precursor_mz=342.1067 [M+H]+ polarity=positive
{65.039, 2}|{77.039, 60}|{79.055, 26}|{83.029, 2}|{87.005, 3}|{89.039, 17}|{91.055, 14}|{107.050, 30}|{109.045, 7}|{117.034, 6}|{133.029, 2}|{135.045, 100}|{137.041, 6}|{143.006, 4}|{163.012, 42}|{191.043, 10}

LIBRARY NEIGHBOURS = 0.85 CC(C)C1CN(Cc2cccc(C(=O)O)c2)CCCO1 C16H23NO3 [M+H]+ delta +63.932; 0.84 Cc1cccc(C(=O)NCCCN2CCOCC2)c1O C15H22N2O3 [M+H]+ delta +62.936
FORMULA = C15H14F3N3O3
GROUPS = carboxylic acid; amide; benzene ring; pyrazole; trifluoromethyl
SMILES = O=C(O)c1cccc(CNC(=O)c2cnn(CC)c2C(F)(F)F)c1
INSTRUMENT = Bruker timsTOF Pro 2
COLLISION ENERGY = 60 eV
CCS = 176.5
